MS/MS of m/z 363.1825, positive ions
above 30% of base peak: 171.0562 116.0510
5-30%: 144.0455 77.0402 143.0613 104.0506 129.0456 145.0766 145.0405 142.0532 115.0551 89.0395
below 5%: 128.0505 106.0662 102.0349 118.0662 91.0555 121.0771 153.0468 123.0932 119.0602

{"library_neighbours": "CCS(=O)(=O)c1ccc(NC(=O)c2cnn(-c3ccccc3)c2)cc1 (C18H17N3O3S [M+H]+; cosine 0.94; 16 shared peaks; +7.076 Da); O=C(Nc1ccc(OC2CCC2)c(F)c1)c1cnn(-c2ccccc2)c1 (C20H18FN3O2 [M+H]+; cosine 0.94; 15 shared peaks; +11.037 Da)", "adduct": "[M+H]+", "neutral_mass": "362.1743", "candidate_formulas": "C13H24ClFN8O (+1.8 ppm), C21H22N4O2 (+2.6 ppm), C12H25F3N4O5 (-6.9 ppm), C19H32Cl2O2 (-7.5 ppm), C19H21F3N4 (+9.4 ppm); 65 CHNOPSFCl formulas within 10 ppm", "formula": "C21H22N4O2", "precursor_ion": "C21H23N4O2+", "groups": "amide; benzene ring; pyrazole", "smiles": "CCCC(=O)Nc1cccc(NC(=O)c2cnn(-c3ccccc3)c2)c1C", "instrument": "Bruker timsTOF Pro 2", "collision_energy": "60 eV", "ccs": "203.3"}
